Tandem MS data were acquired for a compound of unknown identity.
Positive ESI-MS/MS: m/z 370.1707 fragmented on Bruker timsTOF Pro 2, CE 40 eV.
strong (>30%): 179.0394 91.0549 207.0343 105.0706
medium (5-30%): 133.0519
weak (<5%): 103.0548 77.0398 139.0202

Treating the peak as [M+H]+ leaves a neutral of 370.1707 - 1.0073 = 369.1634 Da.
Formula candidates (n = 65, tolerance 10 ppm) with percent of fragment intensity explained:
C14H18F3N9 -0.8 ppm, 100%
C19H23N5OS +3.0 ppm, 100%
C15H23N5O6 -3.8 ppm, 100%
In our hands C19H23N5OS and C14H18F3N9 covered the product ions equally; we went with C19H23N5OS (+3.0 ppm, RDBE 11).
Product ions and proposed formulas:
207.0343 C8H7N4OS+, loss of C11H17N
179.0394 C7H7N4S+, loss of C12H17NO
133.0519 C6H5N4+, loss of C13H19NOS
105.0706 C8H9+, loss of C11H15N5OS
91.0549 C7H7+, loss of C12H17N5OS; benzyl/tropylium
The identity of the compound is CC(C)CC(NC(=O)CSc1ncnc2c1cnn2C)c1ccccc1, formula C19H23N5OS.
